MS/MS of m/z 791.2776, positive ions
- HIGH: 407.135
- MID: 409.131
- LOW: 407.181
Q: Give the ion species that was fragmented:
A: [2M+Na]+
Q: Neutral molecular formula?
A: C18H25ClN2O5
Q: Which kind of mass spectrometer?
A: Bruker timsTOF Pro 2
Q: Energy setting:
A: 40 eV
Q: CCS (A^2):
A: 278.4
